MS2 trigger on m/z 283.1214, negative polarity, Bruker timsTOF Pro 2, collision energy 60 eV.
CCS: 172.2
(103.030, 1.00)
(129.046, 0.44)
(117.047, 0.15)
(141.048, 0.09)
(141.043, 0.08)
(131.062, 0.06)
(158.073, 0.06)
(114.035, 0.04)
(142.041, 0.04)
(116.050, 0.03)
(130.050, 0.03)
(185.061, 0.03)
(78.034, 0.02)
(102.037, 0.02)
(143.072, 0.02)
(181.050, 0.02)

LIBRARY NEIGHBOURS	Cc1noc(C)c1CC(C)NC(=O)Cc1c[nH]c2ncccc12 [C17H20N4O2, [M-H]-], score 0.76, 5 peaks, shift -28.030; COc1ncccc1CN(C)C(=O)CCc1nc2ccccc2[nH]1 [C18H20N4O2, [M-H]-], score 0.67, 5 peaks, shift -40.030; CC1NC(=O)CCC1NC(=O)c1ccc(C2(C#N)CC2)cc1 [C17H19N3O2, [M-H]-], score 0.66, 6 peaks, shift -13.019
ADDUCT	[M-H]-
FORMULA	C15H16N4O2
RDBE	10
SMILES	O=C(CNC(=O)c1ccc2cnccc2n1)NCC1CC1
